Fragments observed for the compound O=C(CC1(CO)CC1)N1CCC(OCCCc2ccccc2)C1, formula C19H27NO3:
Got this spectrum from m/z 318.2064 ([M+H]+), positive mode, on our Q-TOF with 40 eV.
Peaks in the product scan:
{"mz_array": [70.066, 91.055, 117.071, 119.086, 129.071, 143.086, 186.093, 206.154, 258.187], "intensity_array": [3, 100, 9, 9, 4, 5, 2, 3, 2]}
CCS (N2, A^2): 176.6
